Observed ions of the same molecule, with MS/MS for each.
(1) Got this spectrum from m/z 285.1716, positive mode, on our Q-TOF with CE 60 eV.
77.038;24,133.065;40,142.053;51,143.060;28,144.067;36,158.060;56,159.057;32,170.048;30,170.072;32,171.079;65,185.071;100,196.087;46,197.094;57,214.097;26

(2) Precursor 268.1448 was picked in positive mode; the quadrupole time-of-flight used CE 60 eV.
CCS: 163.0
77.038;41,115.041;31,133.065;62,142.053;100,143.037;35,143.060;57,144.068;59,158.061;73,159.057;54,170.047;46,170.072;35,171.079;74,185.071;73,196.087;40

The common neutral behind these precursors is 284.1643 from 285.1716 as [M+H]+; 284.1641 from 268.1448 as [M+H-NH3]+.
{"formula": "C16H20N4O", "fragments": "from the [M+H]+ precursor, 196.087 C12H10N3+; 185.071 C11H9N2O+; 170.072 C10H8N3+; 144.067 C9H8N2+; 142.053 C9H6N2+", "smiles": "COc1ccc(-c2ccnc(N3CCC(N)CC3)n2)cc1", "name": "1-[4-(4-methoxyphenyl)pyrimidin-2-yl]piperidin-4-amine"}
